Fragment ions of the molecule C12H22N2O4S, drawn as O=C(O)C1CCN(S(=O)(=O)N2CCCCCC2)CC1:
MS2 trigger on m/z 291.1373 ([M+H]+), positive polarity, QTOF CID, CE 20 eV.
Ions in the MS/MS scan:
291.138  1.00, 273.128  0.79, 245.133  0.91, 227.177  0.03, 192.034  0.03, 191.086  0.09, 164.038  0.07, 162.059  0.29, 128.071  0.04, 112.076  0.19, 100.113  0.03, 98.097  0.09
